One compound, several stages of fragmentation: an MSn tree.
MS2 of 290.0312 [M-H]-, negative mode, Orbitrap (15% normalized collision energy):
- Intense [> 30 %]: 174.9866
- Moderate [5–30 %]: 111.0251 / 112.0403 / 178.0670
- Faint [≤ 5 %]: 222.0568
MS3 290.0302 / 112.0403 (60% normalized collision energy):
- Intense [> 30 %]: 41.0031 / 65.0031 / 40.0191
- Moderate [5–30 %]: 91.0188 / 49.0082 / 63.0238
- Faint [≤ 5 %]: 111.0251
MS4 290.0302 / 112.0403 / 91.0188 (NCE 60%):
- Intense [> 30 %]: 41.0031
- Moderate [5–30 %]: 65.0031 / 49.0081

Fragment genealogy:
C11H10F2NO4S-, minus C6H4F2O2S gives C5H6NO2-
Formula	C11H11F2NO4S
Smiles	O=C(O)C1CCCN1S(=O)(=O)c1c(F)cccc1F
Name	(2R)-1-(2,6-difluorobenzenesulfonyl)pyrrolidine-2-carboxylic acid
